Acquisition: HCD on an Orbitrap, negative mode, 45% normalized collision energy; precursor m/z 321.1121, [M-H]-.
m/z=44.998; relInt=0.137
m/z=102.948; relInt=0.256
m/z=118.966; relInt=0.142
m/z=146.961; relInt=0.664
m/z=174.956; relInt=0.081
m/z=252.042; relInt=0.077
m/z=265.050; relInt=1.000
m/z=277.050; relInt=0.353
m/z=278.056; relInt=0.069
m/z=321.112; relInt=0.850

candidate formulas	C14H19N4O3P (-0.3 ppm), C15H27ClOS2 (+0.6 ppm), C21H19FS (+0.7 ppm), C11H17F3N6S (+1.9 ppm), C20H18O4 (-3.5 ppm); 31 CHNOPSFCl formulas within 5 ppm
formula	C20H18O4
